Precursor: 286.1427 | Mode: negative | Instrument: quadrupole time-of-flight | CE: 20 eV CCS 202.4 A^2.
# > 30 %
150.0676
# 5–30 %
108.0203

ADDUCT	[M-H]-
FORMULA	C13H17N7O
FRAGMENTS	150.0676 C7H8N3O-, 108.0203 C4H2N3O-
NAME	1-[1-(2-cyanoethyl)-1H-pyrazol-3-yl]-3-[3-(propan-2-yl)-1H-pyrazol-5-yl]urea
SMILES	CC(C)c1cc(NC(=O)Nc2ccn(CCC#N)n2)[nH]n1
